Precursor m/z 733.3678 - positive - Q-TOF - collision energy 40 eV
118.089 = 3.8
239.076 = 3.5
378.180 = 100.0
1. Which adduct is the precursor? [2M+Na]+
2. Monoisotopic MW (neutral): 355.1896
3. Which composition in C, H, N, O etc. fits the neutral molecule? C20H25N3O3
4. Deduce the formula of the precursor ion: C40H50N6NaO6+
5. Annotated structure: CCC(CC)c1cc(C(=O)Nc2ccc3c(c2)CCC(=O)N3CC)on1
6. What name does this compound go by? N-(1-ethyl-2-oxo-1,2,3,4-tetrahydroquinolin-6-yl)-3-(pentan-3-yl)-1,2-oxazole-5-carboxamide
